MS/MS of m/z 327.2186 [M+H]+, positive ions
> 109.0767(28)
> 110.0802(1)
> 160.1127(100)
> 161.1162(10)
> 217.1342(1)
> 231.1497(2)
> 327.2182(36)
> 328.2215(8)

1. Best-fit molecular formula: C19H26N4O
2. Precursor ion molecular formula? C19H27N4O+
3. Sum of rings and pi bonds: 9
4. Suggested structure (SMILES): Cc1c(CNC(=O)CCN2c3ccccc3CCC2C)cnn1C
5. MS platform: Bruker timsTOF Pro 2
6. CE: 20 eV
7. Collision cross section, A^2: 184.7
